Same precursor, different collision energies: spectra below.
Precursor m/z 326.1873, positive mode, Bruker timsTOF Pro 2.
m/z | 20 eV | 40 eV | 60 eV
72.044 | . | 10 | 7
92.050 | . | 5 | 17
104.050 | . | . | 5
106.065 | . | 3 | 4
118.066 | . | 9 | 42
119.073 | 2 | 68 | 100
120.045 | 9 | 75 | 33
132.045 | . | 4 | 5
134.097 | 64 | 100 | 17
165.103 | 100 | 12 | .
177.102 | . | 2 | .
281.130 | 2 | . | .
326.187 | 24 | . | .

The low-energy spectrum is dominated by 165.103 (C9H13N2O+), the high-energy spectrum by 119.073 (C8H9N+).
Adduct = [M+H]+
Fragments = 165.103 C9H13N2O+; 134.097 C9H12N+; 120.045 C7H6NO+; 119.073 C8H9N+; 118.066 C8H8N+; 92.050 C6H6N+; 72.044 C3H6NO+
Formula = C19H23N3O2
Smiles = CCc1ccccc1NCC(=O)Nc1ccc(C(=O)N(C)C)cc1
